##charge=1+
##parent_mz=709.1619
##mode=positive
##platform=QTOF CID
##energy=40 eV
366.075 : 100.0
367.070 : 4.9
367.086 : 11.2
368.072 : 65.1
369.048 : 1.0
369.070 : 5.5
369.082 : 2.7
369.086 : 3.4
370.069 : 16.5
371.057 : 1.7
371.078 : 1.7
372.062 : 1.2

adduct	[2M+Na]+
formula	C15H19Cl2N3O2
